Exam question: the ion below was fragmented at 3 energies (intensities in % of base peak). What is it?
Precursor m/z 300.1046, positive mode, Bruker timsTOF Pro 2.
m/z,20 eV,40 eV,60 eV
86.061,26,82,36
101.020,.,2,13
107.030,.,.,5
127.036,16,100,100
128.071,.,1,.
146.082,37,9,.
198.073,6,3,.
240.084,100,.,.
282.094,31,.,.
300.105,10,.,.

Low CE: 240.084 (C12H12F2NO2+) most intense. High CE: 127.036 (C7H5F2+) most intense.
Precursor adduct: [M+H]+
Give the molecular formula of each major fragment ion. 282.094 C14H14F2NO3+, 240.084 C12H12F2NO2+, 146.082 C6H12NO3+, 127.036 C7H5F2+, 86.061 C4H8NO+
Elemental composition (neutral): C14H15F2NO4
Which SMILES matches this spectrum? O1CCN(C(=O)Cc2cccc(F)c2F)C(CC(=O)O)C1
